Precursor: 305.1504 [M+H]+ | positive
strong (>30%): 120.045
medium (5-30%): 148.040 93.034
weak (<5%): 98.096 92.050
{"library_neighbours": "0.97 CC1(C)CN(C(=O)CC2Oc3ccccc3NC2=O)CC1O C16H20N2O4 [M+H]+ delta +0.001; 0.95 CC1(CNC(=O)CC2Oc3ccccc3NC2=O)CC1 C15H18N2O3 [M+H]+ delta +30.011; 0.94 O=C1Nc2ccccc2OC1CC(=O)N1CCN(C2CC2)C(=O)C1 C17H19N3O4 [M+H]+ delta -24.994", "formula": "C16H20N2O4", "fragments": "148.040 C8H6NO2+; 120.045 C7H6NO+; 98.096 C6H12N+; 93.034 C6H5O+", "name": "2-[2-(4-hydroxy-3-methylpiperidin-1-yl)-2-oxoethyl]-3,4-dihydro-2H-1,4-benzoxazin-3-one", "smiles": "CC1CN(C(=O)CC2Oc3ccccc3NC2=O)CCC1O", "instrument": "Bruker timsTOF Pro 2", "collision_energy": "60 eV", "ccs": "171.0"}
